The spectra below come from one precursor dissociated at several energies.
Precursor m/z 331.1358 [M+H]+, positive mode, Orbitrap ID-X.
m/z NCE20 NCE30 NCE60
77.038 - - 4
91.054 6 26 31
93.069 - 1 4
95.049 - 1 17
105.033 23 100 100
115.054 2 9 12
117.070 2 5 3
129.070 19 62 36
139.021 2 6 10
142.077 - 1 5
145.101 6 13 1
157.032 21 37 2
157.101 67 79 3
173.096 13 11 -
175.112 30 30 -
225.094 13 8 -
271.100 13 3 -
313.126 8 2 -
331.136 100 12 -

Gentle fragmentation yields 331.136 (C19H23O3S+) as the main ion, while stronger fragmentation makes 105.033 (C7H5O+) the main ion.
Fragments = 225.094 C12H17O2S+, 175.112 C12H15O+, 173.096 C12H13O+, 157.101 C12H13+, 157.032 C7H9O2S+, 145.101 C11H13+, 139.021 C7H7OS+, 129.070 C10H9+
Formula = C19H22O3S
Smiles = Cc1ccc(S(=O)(=O)CCCCCC(=O)c2ccccc2)cc1
